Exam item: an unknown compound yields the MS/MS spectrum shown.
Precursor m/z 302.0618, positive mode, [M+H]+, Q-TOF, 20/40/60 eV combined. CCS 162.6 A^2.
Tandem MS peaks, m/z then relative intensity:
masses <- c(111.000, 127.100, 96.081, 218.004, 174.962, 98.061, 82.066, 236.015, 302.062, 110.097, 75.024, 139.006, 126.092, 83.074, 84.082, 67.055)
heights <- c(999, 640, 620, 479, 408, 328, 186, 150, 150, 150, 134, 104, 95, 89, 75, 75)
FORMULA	C13H16ClNO3S
SMILES	O=S(=O)(c1ccc(Cl)cc1)N1CCOC2(CCC2)C1
